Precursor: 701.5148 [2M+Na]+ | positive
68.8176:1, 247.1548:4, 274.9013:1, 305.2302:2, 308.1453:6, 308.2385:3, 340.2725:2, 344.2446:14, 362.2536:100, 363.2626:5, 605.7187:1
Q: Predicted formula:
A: C17H33N5O2
Q: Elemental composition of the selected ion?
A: C34H66N10NaO4+
Q: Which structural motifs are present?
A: amide, primary amine
Q: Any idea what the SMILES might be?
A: NCC(CNC(=O)C1(N)CCCCC1)NC(=O)C1(N)CCCCC1
Q: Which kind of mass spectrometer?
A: Bruker timsTOF Pro 2
Q: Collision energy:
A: stepped 20/40/60 eV
